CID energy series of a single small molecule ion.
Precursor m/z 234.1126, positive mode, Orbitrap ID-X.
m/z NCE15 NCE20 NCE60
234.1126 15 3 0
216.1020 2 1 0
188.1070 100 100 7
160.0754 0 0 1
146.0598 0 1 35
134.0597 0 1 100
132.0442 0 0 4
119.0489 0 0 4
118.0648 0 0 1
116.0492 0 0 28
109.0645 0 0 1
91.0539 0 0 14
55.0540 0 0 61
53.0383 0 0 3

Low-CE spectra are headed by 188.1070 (C12H14NO+); high-CE spectra are headed by 134.0597 (C8H8NO+).
Adduct: [M+H]+
Identify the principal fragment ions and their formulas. 188.1070 C12H14NO+, 146.0598 C9H8NO+, 134.0597 C8H8NO+, 116.0492 C8H6N+, 91.0539 C7H7+, 55.0540 C4H7+
Which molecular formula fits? C13H15NO3
Assign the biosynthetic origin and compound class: Alkaloids; Pseudoalkaloids
Translate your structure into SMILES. CC(C)C(C(=O)O)N1Cc2ccccc2C1=O
Compound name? (2R)-3-methyl-2-(1-oxo-2,3-dihydro-1H-isoindol-2-yl)butanoic acid
Organisms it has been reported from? Hericium erinaceus
